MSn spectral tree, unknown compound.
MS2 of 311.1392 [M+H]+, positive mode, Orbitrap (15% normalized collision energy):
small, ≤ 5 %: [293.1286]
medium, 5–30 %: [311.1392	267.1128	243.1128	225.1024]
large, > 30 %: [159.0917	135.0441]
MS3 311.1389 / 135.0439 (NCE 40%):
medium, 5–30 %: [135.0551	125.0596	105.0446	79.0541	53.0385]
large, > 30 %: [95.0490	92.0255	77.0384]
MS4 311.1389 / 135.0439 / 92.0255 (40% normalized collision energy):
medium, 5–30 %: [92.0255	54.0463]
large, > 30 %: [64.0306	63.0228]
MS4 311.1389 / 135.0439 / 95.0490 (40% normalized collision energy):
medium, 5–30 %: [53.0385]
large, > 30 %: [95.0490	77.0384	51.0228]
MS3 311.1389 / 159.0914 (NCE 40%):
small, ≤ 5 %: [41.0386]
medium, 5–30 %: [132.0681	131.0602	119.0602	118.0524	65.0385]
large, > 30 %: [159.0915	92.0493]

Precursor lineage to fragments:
C18H19N2O3+, minus C10H12N2O gives C8H7O2+, minus C2H3O gives C6H4O+
C18H19N2O3+, minus C10H12N2O gives C8H7O2+, minus C2O gives C6H7O+
C18H19N2O3+, minus C8H8O3 gives C10H11N2+
{"formula": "C18H18N2O3", "smiles": "COc1cccc(C(=O)N2c3ccccc3NC(=O)CC2C)c1"}
